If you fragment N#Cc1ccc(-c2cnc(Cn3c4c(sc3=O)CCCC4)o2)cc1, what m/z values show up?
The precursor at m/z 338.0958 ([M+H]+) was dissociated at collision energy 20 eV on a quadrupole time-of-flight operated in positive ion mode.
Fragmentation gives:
m/e;height;Annotation
128.0503;67;C9H6N+
168.0481;51;C8H10NOS+
183.0561;999;C11H7N2O+
278.1287;33;
338.0962;394;C18H16N3O2S+
